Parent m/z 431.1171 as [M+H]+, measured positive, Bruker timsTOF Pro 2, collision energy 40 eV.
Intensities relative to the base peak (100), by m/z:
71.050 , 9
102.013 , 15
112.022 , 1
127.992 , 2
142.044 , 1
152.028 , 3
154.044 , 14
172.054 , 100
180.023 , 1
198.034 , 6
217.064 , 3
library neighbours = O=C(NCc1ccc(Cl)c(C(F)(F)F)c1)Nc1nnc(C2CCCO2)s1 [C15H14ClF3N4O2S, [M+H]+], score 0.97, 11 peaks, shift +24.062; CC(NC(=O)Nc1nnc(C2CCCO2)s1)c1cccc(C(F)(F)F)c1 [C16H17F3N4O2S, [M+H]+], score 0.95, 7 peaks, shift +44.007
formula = C18H18F4N4O2S
fragments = 172.054 C6H10N3OS+; 102.013 C2H4N3S+; 71.050 C4H7O+
rdbe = 10
smiles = O=C(NCC1(c2cc(F)cc(C(F)(F)F)c2)CC1)Nc1nnc(C2CCCO2)s1
